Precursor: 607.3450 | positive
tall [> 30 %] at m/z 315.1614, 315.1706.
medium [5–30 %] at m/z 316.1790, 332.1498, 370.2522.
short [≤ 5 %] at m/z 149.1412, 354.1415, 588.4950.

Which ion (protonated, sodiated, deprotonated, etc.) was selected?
[2M+Na]+
Which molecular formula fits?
C16H24N2O3
Total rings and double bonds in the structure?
6
Instrument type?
Bruker timsTOF Pro 2
Energy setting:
20 eV
CCS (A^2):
244.9
